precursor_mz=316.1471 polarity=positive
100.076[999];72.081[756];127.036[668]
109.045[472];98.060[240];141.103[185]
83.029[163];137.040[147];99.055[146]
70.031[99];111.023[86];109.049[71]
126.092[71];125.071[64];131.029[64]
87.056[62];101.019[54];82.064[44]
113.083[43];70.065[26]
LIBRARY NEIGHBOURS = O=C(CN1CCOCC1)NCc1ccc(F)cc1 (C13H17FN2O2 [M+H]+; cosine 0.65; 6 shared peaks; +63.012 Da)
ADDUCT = [M+H]+
CANDIDATE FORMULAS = C14H19F2N3O3 (+1.2 ppm), C11H24Cl2FN5 (+1.7 ppm), C17H21N3OS (-2.3 ppm), C14H19F6N (-7.4 ppm), C15H26NO2PS (-7.5 ppm); 34 CHNOPSFCl formulas within 10 ppm
FORMULA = C14H19F2N3O3
FRAGMENTS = 127.036 C7H5F2+, 109.045 C7H6F+, 100.076 C5H10NO+, 98.060 C5H8NO+, 72.081 C4H10N+
NAME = 3-({[2-(3,4-difluorophenoxy)ethyl]carbamoyl}amino)-2,2-dimethylpropanamide
SMILES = Fc1cc(OCCNC(=O)NCC(C)(C)C(N)=O)ccc1F
INSTRUMENT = Bruker timsTOF Pro 2
COLLISION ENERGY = 60 eV
CCS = 171.2
